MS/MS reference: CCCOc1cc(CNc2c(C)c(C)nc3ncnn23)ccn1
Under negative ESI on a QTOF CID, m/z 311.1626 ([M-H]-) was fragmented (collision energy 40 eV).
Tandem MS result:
93.021 213
107.037 216
108.045 100
119.035 391
120.043 188
134.059 134
146.047 175
147.067 1000
161.070 423
253.084 279
295.132 93
311.163 121
CCS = 183.7
